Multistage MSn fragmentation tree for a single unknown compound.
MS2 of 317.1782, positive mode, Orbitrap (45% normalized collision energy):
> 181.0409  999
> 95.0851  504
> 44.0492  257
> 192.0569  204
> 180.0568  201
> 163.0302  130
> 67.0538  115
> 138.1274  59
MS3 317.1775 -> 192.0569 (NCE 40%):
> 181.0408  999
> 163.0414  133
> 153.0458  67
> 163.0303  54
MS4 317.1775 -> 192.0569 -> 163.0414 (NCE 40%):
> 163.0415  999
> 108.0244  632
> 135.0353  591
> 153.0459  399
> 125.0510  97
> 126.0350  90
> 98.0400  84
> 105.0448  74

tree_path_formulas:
C17H22FN4O+ -(C8H15N)-> C9H7FN3O+
Adduct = [M+H]+
Formula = C17H21FN4O
Smiles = c1c(F)cc2[nH]cnc2c1C(=O)N1CCCC12CCN(C)CC2
